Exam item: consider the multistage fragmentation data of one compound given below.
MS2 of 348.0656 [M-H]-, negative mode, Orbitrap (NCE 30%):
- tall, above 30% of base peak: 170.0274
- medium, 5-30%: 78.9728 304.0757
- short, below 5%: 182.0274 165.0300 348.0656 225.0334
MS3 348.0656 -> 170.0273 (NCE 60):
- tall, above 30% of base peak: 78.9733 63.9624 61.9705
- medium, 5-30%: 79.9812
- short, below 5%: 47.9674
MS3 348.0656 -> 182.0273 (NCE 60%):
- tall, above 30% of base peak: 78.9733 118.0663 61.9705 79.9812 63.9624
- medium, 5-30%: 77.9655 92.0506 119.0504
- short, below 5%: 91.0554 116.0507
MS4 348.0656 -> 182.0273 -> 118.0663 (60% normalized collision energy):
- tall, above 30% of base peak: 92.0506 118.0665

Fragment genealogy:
C15H14N3O5S- -(C8H6N2O3)-> C7H8NO2S-
C15H14N3O5S- -(C7H6N2O3)-> C8H8NO2S- -(O2S)-> C8H8N-
1. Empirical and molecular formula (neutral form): C15H15N3O5S
2. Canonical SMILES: NS(=O)(=O)c1ccc(CCNC(=O)c2ccnc(C(=O)O)c2)cc1
